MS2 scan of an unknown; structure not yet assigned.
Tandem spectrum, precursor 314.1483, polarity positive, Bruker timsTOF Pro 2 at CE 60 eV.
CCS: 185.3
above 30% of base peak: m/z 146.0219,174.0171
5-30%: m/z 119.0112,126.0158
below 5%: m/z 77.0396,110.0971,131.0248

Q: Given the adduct [M+H]+, what is the neutral mass? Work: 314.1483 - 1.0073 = 313.1410 Da.
Mass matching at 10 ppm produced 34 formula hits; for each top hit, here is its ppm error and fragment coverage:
C15H18F3N3O +2.6 ppm, 100%
C13H15N9O +3.4 ppm, 100%
C12H19N5O5 +7.7 ppm, 99%
Fragments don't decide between C15H18F3N3O and C13H15N9O here. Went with C15H18F3N3O (+2.6 ppm, RDBE 7).
Diagnostic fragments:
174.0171 C7H3F3NO+, loss of C8H16N2
146.0219 C6H3F3N+, loss of C9H16N2O
Each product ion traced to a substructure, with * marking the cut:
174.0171 *C(=O)c1cnccc1C(F)(F)F
146.0219 *c1cnccc1C(F)(F)F
Record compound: 2-[4-(trifluoromethyl)pyridine-3-carbonyl]-2,7-diazaspiro[4.5]decane [C15H18F3N3O] N1(C(=O)c2cnccc2C(F)(F)F)CCC2(CCCNC2)C1
